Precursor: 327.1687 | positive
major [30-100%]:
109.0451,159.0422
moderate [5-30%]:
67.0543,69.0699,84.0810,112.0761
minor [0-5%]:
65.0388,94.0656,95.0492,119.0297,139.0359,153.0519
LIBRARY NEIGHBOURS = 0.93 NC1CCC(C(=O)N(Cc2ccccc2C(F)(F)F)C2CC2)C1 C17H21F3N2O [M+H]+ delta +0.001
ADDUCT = [M+H]+
FORMULA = C17H21F3N2O
FRAGMENTS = 159.0422 C8H6F3+; 109.0451 C7H6F+; 67.0543 C5H7+
GROUPS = amide, primary amine, benzene ring, trifluoromethyl
SMILES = NC1CCC(C(=O)N(Cc2ccc(C(F)(F)F)cc2)C2CC2)C1
INSTRUMENT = Bruker timsTOF Pro 2
COLLISION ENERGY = 60 eV
CCS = 179.0
